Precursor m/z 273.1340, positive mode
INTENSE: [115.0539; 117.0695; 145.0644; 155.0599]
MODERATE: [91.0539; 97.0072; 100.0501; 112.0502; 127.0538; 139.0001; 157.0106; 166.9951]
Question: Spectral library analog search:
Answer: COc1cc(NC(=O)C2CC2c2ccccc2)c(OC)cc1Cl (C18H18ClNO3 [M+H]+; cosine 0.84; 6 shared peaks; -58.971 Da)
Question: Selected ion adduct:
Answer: [M+H]+
Question: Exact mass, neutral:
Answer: 272.1273
Question: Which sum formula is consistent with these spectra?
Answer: C14H16N4O2
Question: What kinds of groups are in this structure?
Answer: amide, benzene ring
Question: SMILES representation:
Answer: O=C(NCCc1n[nH]c(=O)[nH]1)C1CC1c1ccccc1
Question: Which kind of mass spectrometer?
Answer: Orbitrap ID-X
Question: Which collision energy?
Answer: NCE 60%
